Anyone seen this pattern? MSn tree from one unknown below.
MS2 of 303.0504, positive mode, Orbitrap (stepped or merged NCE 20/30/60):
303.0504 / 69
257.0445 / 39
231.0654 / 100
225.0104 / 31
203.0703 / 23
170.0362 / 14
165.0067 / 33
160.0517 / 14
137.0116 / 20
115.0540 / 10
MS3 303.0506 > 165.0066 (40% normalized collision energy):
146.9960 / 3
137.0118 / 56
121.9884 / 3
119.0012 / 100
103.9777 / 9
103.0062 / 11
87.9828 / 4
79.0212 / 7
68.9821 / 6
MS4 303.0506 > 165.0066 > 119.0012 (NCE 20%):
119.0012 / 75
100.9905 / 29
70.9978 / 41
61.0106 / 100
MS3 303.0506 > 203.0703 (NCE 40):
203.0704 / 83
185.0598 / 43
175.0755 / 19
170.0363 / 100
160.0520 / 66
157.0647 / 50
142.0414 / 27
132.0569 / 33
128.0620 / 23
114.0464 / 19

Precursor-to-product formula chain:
C15H11O7+ -(C3O4)-> C12H11O3+
Which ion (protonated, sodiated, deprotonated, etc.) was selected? [M+H-H2O]+
So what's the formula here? C15H12O8
Substance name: alternarian acid
Putative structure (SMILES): COc1cc(O)c(C(=O)O)c(-c2c(C)cc(C(=O)O)oc2=O)c1
